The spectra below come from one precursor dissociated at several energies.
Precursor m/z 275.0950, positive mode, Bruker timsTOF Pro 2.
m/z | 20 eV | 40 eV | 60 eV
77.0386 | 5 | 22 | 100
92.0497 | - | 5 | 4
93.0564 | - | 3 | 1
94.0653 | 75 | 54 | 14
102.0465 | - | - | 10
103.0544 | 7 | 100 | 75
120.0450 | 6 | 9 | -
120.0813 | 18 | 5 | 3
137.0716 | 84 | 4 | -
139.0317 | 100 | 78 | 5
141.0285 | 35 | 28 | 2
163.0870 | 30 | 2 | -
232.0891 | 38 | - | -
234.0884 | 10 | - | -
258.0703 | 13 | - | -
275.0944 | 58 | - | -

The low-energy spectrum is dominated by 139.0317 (C8H8Cl+), the high-energy spectrum by 77.0386 (C6H5+).
{"adduct": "[M+H]+", "fragments": "258.0703 C15H13ClNO+, 232.0891 C14H15ClN+, 163.0870 C9H11N2O+, 139.0317 C8H8Cl+, 137.0716 C7H9N2O+, 120.0813 C8H10N+, 103.0544 C8H7+, 102.0465 C8H6+", "formula": "C15H15ClN2O", "smiles": "CC(Nc1cccc(C(N)=O)c1)c1ccccc1Cl"}
